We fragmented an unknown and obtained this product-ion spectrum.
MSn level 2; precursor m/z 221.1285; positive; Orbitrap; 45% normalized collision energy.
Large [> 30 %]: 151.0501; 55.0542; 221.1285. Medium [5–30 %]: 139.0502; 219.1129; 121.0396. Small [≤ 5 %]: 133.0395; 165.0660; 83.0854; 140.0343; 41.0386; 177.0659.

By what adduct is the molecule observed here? [M+H]+
What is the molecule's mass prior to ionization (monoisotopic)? 220.1212
If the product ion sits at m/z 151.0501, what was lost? C5H10
Chemical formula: C12H16N2O2
Proposed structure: O=C(O)c1ccc(N2CCCCCC2)nc1
State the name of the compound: 6-(azepan-1-yl)pyridine-3-carboxylic acid
